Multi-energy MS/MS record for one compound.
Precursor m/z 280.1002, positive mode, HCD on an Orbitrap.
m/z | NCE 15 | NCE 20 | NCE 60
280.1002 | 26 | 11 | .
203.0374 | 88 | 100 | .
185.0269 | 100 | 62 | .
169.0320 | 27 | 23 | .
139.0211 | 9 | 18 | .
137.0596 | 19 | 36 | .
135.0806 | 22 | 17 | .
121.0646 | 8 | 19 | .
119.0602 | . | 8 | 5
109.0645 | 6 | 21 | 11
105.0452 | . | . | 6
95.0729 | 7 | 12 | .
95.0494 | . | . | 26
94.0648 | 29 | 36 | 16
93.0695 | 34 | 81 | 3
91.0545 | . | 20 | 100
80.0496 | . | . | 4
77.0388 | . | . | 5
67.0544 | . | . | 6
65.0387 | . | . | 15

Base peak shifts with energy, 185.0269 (C8H9O3S+) first, then 91.0545 (C7H7+) at the top of the ramp.
- Precursor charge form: [M+H-H2O]+
- Which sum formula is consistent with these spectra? C14H19NO4S
- Annotated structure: COc1ccc(C)cc1S(=O)(=O)N1CC(O)(C2CC2)C1
